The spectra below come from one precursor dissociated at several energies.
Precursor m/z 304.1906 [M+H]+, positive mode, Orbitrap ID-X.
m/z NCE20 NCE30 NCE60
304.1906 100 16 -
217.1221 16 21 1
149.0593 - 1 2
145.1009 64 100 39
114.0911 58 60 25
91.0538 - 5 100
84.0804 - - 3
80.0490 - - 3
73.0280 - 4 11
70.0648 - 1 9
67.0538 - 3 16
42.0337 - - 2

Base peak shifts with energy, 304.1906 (C18H26NO3+) first, then 91.0538 (C7H7+) at the top of the ramp.
What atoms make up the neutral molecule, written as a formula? C18H25NO3. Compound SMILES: O=C(OCCN1CCOCC1)C1(c2ccccc2)CCCC1.
